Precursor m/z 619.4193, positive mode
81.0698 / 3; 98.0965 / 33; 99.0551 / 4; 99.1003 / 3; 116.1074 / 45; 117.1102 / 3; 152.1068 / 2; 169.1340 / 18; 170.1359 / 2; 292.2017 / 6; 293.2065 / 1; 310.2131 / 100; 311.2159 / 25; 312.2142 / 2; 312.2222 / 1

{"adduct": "[2M+H]+", "formula": "C16H27N3O3", "groups": "alcohol, urea", "smiles": "CCC(CC)c1cc(CNC(=O)NC2CCCCC2O)on1", "instrument": "Bruker timsTOF Pro 2", "collision_energy": "20/40/60 eV combined", "ccs": "243.9"}
